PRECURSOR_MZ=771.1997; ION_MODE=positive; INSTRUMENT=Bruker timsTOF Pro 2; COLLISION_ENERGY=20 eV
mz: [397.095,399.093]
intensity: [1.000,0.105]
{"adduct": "[2M+Na]+", "formula": "C17H18N4O4S", "precursor_ion": "C34H36N8NaO8S2+"}
